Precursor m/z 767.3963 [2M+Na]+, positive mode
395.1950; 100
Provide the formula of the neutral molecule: C21H28N2O4. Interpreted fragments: 395.1950 C21H28N2NaO4+. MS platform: Bruker timsTOF Pro 2. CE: 40 eV. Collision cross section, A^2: 270.6.
